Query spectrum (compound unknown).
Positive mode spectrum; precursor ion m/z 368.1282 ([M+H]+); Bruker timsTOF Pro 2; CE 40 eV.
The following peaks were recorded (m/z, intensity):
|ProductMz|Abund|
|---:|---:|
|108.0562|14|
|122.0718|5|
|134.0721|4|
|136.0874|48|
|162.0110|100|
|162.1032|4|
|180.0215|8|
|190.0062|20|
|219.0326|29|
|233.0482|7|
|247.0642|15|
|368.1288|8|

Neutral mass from [M+H]+: 368.1282 - 1.0073 = 367.1209 Da.
Note: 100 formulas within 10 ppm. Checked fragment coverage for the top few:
C24H17NO3 +0.2 ppm, 100%
C14H15F2N7O3 +1.3 ppm, 100%
C17H17N7OS -1.6 ppm, 100%
C19H18ClN5O +2.5 ppm, 100%
C24H17NO3 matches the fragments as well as C19H18ClN5O; still, the formula is C19H18ClN5O (+2.5 ppm, RDBE 13).
Proposed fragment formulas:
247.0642 C13H12ClN2O+, loss of C6H7N3
219.0326 C11H8ClN2O+, loss of C8H11N3
190.0062 C10H5ClNO+, loss of C9H14N4
162.0110 C9H5ClN+, loss of C10H14N4O
136.0874 C7H10N3+, loss of C12H9ClN2O
Bond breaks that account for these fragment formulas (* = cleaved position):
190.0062 *C(=O)c1ccc2ccc(Cl)cc2n1
162.0110 *c1ccc2ccc(Cl)cc2n1
Answer: C19H18ClN5O, C1CCN(C(=O)c2ccc3ccc(Cl)cc3n2)CCN1c1cccnn1
